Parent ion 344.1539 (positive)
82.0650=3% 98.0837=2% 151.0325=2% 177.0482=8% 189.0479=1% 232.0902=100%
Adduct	[M+H]+
Formula	C17H21N5OS
Rdbe	10
Smiles	CC(C)c1noc(CN2CCN(c3nsc4ccccc34)CC2)n1
Instrument	Orbitrap ID-X
Collision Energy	NCE 30%
